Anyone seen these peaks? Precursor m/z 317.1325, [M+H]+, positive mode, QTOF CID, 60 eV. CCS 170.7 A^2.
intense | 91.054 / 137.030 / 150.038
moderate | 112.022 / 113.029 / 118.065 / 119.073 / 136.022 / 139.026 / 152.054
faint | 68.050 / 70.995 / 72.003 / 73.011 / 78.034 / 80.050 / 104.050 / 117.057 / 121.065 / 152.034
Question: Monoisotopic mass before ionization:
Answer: 316.1245
Question: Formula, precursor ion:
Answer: C17H21N2O2S+
Question: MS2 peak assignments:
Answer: 152.054 C8H10NS+; 150.038 C8H8NS+; 137.030 C7H7NS+; 136.022 C7H6NS+; 118.065 C8H8N+; 113.029 C5H7NS+; 112.022 C5H6NS+; 91.054 C7H7+
Question: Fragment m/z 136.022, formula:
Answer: C7H6NS+
Question: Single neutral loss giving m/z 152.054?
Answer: C9H11NO2
Question: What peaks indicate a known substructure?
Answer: 91.054 = benzyl/tropylium
Question: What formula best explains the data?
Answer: C17H20N2O2S
Question: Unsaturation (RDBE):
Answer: 9
Question: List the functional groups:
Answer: amide; methoxy; benzene ring; thiazole
Question: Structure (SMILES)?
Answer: COc1ccccc1CC(=O)NC(c1nc(C)cs1)C1CC1
